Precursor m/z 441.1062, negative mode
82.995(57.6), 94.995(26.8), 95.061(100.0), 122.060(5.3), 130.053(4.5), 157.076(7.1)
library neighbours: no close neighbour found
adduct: [M-H]-
candidate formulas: C20H30Cl2F2S2 (+0.2 ppm), C21H22N4O3S2 (+0.3 ppm), C13H23F5N4O3S2 (+0.7 ppm), C20H22Cl2F2N4O (-0.9 ppm), C18H26ClF2O6P (+2.5 ppm); 156 CHNOPSFCl formulas within 5 ppm
formula: C21H22N4O3S2
groups: sulfonamide, benzene ring, thiophene, pyrazole
smiles: Cc1cc(C)n(C(CNS(=O)(=O)c2ccc(-c3coc(C)n3)cc2)c2cccs2)n1
instrument: Orbitrap ID-X
collision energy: NCE 60%
